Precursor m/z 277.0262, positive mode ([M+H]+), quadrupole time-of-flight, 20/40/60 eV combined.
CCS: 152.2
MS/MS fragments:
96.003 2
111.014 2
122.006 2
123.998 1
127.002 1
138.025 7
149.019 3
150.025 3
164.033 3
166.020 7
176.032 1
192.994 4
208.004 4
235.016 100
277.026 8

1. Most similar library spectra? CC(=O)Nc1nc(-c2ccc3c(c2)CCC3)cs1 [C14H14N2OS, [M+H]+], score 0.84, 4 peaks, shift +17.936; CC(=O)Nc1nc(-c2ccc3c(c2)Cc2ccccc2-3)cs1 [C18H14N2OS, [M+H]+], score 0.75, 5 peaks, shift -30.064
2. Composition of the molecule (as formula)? C10H7F3N2O2S
3. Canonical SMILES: CC(=O)Nc1nc2ccc(OC(F)(F)F)cc2s1
4. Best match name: N-[6-(trifluoromethoxy)-1,3-benzothiazol-2-yl]acetamide
